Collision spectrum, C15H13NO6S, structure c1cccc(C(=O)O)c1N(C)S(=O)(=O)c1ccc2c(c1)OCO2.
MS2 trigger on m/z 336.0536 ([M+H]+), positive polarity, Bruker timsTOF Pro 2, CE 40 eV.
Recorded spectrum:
77.0403 / 5
78.0469 / 5
91.0545 / 11
104.0501 / 47
105.0578 / 100
116.0496 / 20
121.0287 / 54
132.0442 / 7
133.0524 / 48
134.0602 / 65
137.0238 / 11
151.0630 / 72
184.9905 / 7
196.0762 / 4
239.0582 / 4
254.0815 / 12
